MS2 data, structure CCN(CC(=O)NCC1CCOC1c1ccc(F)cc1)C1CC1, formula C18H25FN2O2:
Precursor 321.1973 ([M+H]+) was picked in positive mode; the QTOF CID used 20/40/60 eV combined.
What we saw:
+ 0-5%:
72.0808 [C4H10N+], 126.0914 [C7H12NO+], 141.1025 [C7H13N2O+]
++ 5-30%:
70.0650 [C4H8N+], 146.0529 [C10H7F+], 161.0764 [C11H10F+]
+++ 30-100%:
98.0968 [C6H12N+], 155.1182 [C8H15N2O+], 321.1976 [C18H26FN2O2+]
